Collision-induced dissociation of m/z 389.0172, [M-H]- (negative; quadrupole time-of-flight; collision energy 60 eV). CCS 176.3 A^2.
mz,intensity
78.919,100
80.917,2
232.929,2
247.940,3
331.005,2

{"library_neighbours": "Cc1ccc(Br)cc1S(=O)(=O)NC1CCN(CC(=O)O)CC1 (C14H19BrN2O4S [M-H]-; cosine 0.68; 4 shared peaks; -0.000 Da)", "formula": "C14H19BrN2O4S", "name": "2-[4-(3-bromo-5-methylbenzenesulfonamido)piperidin-1-yl]acetic acid", "smiles": "Cc1cc(Br)cc(S(=O)(=O)NC2CCN(CC(=O)O)CC2)c1"}
